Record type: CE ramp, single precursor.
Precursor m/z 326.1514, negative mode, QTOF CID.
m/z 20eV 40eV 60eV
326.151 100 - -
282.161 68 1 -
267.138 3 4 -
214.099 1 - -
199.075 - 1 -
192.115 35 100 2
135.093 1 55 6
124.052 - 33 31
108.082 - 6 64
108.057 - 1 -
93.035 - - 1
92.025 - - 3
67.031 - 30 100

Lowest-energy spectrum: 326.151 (C18H20N3O3-) on top. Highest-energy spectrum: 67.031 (C3H3N2-) on top.
Q: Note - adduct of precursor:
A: [M-H]-
Q: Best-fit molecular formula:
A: C18H21N3O3
Q: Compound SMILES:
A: CN(Cc1ccc(C(=O)O)cc1)C(=O)c1ccnn1C1CCCC1
